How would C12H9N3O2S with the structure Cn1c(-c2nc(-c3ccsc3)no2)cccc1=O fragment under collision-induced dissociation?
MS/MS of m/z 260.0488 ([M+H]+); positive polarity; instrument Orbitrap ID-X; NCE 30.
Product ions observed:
S (over 30%):
108.044 [C6H6NO+]	109.052 [C6H7NO+]	136.039
M (5 to 30%):
81.057 [C5H7N+]	260.049 [C12H10N3O2S+]
W (up to 5%):
84.020	84.044	112.039
